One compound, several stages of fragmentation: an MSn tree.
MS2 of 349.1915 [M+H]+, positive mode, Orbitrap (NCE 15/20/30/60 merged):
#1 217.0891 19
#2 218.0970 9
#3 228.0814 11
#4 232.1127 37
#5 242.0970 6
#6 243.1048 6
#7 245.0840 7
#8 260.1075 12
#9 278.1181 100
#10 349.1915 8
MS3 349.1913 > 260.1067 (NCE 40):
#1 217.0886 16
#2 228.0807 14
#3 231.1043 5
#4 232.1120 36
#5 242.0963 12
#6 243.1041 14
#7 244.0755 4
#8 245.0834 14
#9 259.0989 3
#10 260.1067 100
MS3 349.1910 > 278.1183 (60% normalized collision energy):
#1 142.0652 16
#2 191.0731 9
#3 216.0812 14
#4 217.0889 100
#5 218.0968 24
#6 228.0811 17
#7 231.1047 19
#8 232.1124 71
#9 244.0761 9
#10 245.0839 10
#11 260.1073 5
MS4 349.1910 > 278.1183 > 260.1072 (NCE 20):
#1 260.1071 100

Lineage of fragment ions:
C22H25N2O2+ -(C4H11NO)-> C18H14NO+
C22H25N2O2+ -(C4H9N)-> C18H16NO2+ -(H2O)-> C18H14NO+
1. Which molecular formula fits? C22H24N2O2
2. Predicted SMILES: c1cc(C(=CCN2CCCC2)c2cccc(C=CC(=O)O)n2)ccc1C
3. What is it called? Acrivastine
